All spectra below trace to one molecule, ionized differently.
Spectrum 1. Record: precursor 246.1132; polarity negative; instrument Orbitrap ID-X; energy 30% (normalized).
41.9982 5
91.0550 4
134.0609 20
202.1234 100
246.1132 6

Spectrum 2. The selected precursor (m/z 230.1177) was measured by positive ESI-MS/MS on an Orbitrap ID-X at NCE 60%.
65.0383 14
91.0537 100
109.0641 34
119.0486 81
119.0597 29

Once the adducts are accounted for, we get 247.1205 from 246.1132 as [M-H]-; 247.1210 from 230.1177 as [M+H-H2O]+.
Q: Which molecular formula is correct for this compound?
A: C14H17NO3
Q: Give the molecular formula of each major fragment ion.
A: from the [M-H]- precursor, 202.1234 C13H16NO-, 134.0609 C8H8NO-, 91.0550 C7H7-, 41.9982 CNO-
Q: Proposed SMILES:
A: Cc1ccc(C(=O)N2CCCC(C(=O)O)C2)cc1
Q: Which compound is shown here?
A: 1-(4-methylbenzoyl)piperidine-3-carboxylic acid
